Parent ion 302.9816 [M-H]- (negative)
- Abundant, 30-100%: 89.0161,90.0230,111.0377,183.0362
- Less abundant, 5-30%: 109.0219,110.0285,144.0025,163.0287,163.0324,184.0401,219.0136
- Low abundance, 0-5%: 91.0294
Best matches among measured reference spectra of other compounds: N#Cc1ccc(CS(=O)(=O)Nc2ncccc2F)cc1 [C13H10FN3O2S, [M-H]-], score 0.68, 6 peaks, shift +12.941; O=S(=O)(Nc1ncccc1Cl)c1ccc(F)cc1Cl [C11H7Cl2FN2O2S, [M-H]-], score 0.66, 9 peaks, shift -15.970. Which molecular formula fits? C11H7ClF2N2O2S. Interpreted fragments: 110.0285 C5H3FN2-. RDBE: 8. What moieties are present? sulfonamide; benzene ring; pyridine; aryl fluoride; aryl chloride. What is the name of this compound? 2-chloro-4-fluoro-N-(3-fluoropyridin-2-yl)benzene-1-sulfonamide. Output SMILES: Fc1ccc(S(=O)(=O)Nc2ncccc2F)c(Cl)c1. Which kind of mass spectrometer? Bruker timsTOF Pro 2. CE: 40 eV. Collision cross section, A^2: 155.4.
